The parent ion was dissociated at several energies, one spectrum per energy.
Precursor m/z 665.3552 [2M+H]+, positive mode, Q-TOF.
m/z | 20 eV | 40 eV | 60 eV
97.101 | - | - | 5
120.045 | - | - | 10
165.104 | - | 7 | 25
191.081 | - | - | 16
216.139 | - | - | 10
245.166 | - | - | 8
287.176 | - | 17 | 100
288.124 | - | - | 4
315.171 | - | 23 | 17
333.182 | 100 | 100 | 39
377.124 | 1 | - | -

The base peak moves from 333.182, C18H25N2O4+, at the lowest energy to 287.176, C17H23N2O2+, at the highest.
Propose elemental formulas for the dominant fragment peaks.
333.182 C18H25N2O4+; 315.171 C18H23N2O3+; 287.176 C17H23N2O2+; 216.139 C14H18NO+; 191.081 C10H11N2O2+; 165.104 C9H13N2O+; 120.045 C7H6NO+
State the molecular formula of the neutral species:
C18H24N2O4
Which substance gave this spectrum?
1-({[4-(ethylcarbamoyl)phenyl]carbamoyl}methyl)cyclohexane-1-carboxylic acid
Structure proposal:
CCNC(=O)c1ccc(NC(=O)CC2(C(=O)O)CCCCC2)cc1
